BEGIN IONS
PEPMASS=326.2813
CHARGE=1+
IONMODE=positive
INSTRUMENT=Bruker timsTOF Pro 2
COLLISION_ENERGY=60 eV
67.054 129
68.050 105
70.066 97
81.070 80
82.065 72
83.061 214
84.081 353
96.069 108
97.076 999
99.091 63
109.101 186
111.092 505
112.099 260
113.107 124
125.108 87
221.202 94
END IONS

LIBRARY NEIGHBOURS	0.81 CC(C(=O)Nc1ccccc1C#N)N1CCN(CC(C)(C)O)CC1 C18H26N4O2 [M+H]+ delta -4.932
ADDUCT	[M+H]+
FORMULA	C18H35N3O2
FRAGMENTS	111.092 C6H11N2+; 97.076 C5H9N2+; 84.081 C5H10N+
SMILES	CC1CCC(O)(CN2CCN(C(C)C(=O)NC(C)C)CC2)CC1
